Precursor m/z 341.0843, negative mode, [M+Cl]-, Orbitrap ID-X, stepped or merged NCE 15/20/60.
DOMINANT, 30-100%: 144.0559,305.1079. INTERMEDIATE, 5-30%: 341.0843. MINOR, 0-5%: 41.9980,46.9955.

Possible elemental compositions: C14H18N4O2S (-0.5 ppm), C9H21F2N2O5P (-2.3 ppm), C10H21ClF2N2O4 (-2.9 ppm); 21 CHNOPSFCl formulas within 5 ppm
Determine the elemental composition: C14H18N4O2S
Q: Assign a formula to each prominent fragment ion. 305.1079 C14H17N4O2S-; 46.9955 CH3S-; 41.9980 CNO-
What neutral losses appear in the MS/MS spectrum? ClH (hydrogen chloride) to 305.1079
Annotated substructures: amide; alcohol; thioether; pyridine; pyrazole
Annotation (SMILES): CSCCC(CO)NC(=O)c1cc(-c2ccccn2)n[nH]1
